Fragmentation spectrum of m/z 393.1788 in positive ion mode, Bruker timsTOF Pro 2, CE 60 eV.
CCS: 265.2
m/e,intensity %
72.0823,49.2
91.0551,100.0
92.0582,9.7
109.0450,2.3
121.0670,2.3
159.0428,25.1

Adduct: [M+H]+
Candidate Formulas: C21H23F3N2O2 (+0.9 ppm), C18H33ClN2OS2 (-1.9 ppm), C17H25N6O3P (-2.7 ppm), C18H30ClFN2O2S (+3.7 ppm), C10H23F3N8O5 (-7.2 ppm); 109 CHNOPSFCl formulas within 10 ppm
Formula: C21H23F3N2O2
Diagnostic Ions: 72.0823 = valine immonium
Smiles: CC(C)C(NC(=O)Cc1ccccc1)C(=O)NCc1cccc(C(F)(F)F)c1
